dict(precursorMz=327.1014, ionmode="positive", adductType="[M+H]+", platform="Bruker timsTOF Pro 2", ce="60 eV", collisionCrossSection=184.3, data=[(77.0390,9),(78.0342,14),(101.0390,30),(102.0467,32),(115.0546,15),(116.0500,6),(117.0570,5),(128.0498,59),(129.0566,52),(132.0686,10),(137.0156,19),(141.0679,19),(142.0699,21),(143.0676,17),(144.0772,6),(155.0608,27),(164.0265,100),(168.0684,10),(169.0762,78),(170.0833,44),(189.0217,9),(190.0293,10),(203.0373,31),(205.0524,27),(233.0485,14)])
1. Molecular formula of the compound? C17H15ClN4O
2. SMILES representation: Cc1nn(-c2ccc(C(=O)Nc3ccccn3)cc2)c(C)c1Cl
3. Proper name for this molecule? 4-(4-chloro-3,5-dimethyl-1H-pyrazol-1-yl)-N-(pyridin-2-yl)benzamide
